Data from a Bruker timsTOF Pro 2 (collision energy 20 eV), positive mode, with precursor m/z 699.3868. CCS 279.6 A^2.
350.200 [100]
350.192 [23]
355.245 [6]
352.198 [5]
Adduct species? [2M+H]+. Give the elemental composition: C20H23N5O. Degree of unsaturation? 12.
